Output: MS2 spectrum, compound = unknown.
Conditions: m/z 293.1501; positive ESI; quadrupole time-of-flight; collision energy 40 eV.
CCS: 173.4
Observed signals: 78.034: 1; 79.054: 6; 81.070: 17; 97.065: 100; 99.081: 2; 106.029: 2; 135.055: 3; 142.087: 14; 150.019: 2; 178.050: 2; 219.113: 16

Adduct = [M+H]+
Formula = C15H20N2O4
Smiles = O=C(OCC)c1ccc(C(=O)NCC2CCCOC2)nc1
